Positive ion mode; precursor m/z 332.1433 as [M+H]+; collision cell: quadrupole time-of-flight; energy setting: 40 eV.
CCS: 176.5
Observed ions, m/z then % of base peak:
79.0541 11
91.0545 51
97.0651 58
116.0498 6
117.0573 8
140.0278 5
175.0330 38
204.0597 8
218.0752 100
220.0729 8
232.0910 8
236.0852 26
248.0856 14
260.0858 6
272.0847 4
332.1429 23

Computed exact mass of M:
331.1354
Formula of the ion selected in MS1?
C17H22N3O2S+
Give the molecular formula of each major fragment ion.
218.0752 C11H12N3S+, 97.0651 C6H9O+, 91.0545 C7H7+
Formula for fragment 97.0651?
C6H9O+
Product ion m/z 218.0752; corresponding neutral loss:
C6H10O2
Which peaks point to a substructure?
91.0545 = benzyl/tropylium
Top-ranked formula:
C17H21N3O2S
Sum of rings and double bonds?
9
Key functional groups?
aniline nitrogen; benzene ring; morpholine
Molecule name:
4-(5-benzyl-1,3,4-thiadiazol-2-yl)-2-(oxolan-2-yl)morpholine
Structure, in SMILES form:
N1(c2nnc(Cc3ccccc3)s2)CCOC(C2CCCO2)C1
